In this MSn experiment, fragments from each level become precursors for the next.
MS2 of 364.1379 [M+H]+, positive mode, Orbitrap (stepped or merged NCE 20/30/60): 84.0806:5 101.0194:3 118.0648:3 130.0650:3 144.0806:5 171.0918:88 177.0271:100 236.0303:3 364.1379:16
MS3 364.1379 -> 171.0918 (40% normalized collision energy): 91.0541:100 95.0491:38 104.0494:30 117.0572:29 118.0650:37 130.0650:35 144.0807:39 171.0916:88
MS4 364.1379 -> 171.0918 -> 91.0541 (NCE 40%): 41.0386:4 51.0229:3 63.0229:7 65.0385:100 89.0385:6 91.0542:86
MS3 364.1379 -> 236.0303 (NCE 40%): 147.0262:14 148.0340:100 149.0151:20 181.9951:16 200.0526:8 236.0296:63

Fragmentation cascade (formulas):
C17H17F3N5O+ -(C6H6F3N3O)-> C11H11N2+
Q: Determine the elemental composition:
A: C17H16F3N5O
Q: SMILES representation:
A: c1ccc(-n2ccc(CCNC(=O)c3cn(C)nc3C(F)(F)F)n2)cc1
